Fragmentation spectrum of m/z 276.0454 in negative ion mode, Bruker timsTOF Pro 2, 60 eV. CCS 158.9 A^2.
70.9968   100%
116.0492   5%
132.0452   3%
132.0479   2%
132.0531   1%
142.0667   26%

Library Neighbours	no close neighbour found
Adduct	[M-H]-
Formula	C12H11N3O3S
Fragments	116.0492 C8H6N-
Smiles	Cc1cc(C(=O)O)ccc1NC(=O)c1snnc1C
Name	3-methyl-4-(4-methyl-1,2,3-thiadiazole-5-amido)benzoic acid
